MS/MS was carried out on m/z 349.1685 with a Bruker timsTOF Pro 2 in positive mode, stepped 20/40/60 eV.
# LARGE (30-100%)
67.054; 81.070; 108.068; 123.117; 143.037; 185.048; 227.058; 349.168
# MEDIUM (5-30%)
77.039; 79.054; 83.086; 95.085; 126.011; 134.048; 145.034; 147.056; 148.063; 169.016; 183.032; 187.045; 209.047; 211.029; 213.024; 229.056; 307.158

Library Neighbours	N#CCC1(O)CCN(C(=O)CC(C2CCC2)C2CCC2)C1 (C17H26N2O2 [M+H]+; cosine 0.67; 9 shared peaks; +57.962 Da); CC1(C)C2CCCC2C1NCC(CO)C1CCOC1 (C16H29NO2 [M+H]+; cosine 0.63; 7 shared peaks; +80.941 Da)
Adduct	[M+H]+
Formula	C19H25ClN2O2
Rdbe	8
Smiles	C1CC(C(CC(=O)Nc2ccc(Cl)c(NC(C)=O)c2)C2CCC2)C1
Name	N-(4-chloro-3-acetamidophenyl)-3,3-dicyclobutylpropanamide
